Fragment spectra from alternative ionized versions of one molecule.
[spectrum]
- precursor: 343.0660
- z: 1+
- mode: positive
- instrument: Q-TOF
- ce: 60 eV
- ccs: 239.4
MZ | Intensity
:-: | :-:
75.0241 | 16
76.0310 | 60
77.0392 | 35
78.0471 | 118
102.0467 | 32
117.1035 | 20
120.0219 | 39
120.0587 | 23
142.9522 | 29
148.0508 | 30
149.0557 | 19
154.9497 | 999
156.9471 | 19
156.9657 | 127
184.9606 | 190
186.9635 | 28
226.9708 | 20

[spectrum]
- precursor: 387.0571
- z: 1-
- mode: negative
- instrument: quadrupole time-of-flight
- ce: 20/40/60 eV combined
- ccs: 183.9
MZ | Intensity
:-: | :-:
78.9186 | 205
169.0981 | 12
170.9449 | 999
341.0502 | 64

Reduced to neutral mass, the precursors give 342.0587 from 343.0660 as [M+H]+, 342.0589 from 387.0571 as [M+HCOO]-.
Question: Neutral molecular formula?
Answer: C14H19BrN2O3
Question: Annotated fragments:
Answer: from the [M+HCOO]- precursor, 341.0502 C14H18BrN2O3-; 170.9449 C6H4BrO-; 78.9186 Br-
Question: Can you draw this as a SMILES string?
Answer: C(=O)(CNC(=O)CCOc1cccc(Br)c1)NC(C)C
